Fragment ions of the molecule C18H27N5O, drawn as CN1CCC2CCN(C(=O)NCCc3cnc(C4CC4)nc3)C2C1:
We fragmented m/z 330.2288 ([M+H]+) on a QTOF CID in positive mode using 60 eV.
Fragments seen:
data = {167.118: 21, 141.139: 17, 134.084: 35, 124.112: 40, 110.097: 35, 96.081: 100, 94.065: 23, 82.066: 24}
CCS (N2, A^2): 170.6
